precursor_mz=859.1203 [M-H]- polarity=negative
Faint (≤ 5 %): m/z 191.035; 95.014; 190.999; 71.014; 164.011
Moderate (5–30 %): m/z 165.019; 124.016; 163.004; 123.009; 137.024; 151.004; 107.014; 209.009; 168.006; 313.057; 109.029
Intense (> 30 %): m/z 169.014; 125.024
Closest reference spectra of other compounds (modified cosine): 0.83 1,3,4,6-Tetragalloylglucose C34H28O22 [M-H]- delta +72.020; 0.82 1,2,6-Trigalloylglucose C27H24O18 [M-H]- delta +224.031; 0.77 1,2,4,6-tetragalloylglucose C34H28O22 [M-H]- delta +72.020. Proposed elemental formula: C37H32O24. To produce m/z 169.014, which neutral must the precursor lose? C30H26O19. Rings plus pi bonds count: 22. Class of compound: Tannins. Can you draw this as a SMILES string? Oc1c(O)cc(C(=O)OCC2OC(OC(=O)c3cc(O)c(O)c(O)c3)C(OC(=O)c3cc(O)c(O)c(O)c3CC(=O)OC)C(OC(=O)c3cc(O)c(O)c(O)c3)C2O)cc1O. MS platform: Orbitrap ID-X. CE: stepped or merged NCE 20/60.
